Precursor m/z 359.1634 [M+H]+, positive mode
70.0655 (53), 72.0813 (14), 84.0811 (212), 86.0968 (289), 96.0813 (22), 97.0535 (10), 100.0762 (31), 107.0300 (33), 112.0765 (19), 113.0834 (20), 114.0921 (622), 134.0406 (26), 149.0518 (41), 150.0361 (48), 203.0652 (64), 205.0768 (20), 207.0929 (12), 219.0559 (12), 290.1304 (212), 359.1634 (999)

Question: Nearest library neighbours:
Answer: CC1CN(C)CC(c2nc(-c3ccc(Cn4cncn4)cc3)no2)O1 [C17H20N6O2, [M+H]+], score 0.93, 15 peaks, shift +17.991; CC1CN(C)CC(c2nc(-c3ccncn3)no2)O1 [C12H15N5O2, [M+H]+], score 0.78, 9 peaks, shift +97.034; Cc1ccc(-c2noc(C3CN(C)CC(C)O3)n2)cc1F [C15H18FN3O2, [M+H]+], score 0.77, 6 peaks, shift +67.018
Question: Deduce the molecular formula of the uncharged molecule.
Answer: C17H19FN6O2
Question: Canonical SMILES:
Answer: CC1CN(C)CC(c2nc(-c3ccc(Cn4cncn4)c(F)c3)no2)O1
Question: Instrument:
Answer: Bruker timsTOF Pro 2
Question: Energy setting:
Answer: 20/40/60 eV combined
Question: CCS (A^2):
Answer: 201.2
